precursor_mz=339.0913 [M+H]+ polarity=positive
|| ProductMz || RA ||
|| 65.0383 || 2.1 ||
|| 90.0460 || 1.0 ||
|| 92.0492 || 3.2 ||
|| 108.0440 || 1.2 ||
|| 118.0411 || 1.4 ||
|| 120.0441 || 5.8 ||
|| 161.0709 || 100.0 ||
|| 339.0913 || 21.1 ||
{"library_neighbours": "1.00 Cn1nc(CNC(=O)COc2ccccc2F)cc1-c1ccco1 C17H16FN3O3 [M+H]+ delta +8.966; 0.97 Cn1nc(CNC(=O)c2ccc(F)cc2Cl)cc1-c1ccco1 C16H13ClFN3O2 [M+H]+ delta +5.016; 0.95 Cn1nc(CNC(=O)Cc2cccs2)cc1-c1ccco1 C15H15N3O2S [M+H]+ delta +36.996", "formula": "C17H14N4O2S", "fragments": "161.0709 C9H9N2O+", "smiles": "O=C(NCc1cc(-c2ccco2)n(C)n1)c1nc2ccccc2s1", "instrument": "Orbitrap ID-X", "collision_energy": "stepped or merged NCE 15/20/30/60"}
